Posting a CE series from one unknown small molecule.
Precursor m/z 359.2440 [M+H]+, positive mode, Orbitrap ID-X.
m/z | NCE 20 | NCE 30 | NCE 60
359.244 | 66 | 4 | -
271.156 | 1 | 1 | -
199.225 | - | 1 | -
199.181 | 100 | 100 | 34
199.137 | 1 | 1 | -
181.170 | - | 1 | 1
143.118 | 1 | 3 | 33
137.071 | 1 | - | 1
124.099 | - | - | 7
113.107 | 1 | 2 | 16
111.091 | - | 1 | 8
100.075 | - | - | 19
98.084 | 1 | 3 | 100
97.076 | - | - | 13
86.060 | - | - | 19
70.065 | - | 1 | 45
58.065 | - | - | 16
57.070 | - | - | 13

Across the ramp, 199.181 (C11H23N2O+) is the base peak at the low end and 98.084 (C5H10N2+) at the high end.
fragments: 199.181 C11H23N2O+, 143.118 C7H15N2O+, 113.107 C6H13N2+, 100.075 C5H10NO+, 98.084 C5H10N2+, 97.076 C5H9N2+, 86.060 C4H8NO+, 70.065 C4H8N+
formula: C20H30N4O2
smiles: Cc1ccc(-c2noc(CN3CCN(CC(O)C(C)(C)C)CC3)n2)cc1
